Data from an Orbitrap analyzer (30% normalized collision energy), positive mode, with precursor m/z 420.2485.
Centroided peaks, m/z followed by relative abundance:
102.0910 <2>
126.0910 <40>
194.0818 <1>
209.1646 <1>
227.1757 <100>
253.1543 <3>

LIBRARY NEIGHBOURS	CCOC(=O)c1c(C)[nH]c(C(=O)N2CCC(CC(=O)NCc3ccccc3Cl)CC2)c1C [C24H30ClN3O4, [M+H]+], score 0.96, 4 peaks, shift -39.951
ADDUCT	[M+H]+
NEUTRAL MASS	419.2420
FORMULA	C22H33N3O5
SMILES	O=C(c1[nH]c(C)c(C(=O)OCC)c1C)N1CCC(CC(=O)NCC2CCCO2)CC1
